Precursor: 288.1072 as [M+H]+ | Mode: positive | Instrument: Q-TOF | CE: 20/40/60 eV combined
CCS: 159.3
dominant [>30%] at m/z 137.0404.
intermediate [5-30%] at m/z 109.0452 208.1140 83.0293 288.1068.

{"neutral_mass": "287.0991", "formula": "C13H18FNO3S", "name": "2-fluoro-N-(2-methanesulfonyl-2-methylpropyl)-4-methylbenzamide", "smiles": "Cc1ccc(C(=O)NCC(C)(C)S(C)(=O)=O)c(F)c1"}
